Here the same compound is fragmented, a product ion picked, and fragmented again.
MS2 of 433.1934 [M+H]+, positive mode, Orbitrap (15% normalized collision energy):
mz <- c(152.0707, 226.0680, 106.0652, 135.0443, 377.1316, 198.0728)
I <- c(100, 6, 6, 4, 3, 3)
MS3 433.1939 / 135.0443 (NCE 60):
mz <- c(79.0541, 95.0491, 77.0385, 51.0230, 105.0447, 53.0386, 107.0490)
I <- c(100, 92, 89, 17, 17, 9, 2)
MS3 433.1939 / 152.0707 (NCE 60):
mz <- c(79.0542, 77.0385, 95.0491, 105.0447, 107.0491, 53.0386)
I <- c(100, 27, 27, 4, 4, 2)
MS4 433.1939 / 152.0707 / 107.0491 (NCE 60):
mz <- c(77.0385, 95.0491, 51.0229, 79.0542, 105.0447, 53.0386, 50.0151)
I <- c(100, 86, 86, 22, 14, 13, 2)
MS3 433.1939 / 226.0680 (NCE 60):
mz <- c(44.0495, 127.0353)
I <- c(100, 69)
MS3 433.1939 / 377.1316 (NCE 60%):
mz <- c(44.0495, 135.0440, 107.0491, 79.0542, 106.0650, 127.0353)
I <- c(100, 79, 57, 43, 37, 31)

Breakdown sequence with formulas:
C23H27F2N2O4+, minus C15H20F2N2O2 gives C8H7O2+
C23H27F2N2O4+, minus C15H17F2NO2 gives C8H10NO2+, minus CH3NO gives C7H7O+
C23H27F2N2O4+, minus C12H17NO2 gives C11H10F2NO2+
C23H27F2N2O4+, minus C4H8 gives C19H19F2N2O4+
1. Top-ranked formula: C23H26F2N2O4
2. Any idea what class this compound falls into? Carboxylic acids and derivatives / Amino acids, peptides, and analogues
3. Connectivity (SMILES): C(NC(=O)C(C)NC(=O)Cc1cc(F)cc(F)c1)(C(=O)OC(C)(C)C)c1ccccc1
4. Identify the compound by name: dapt
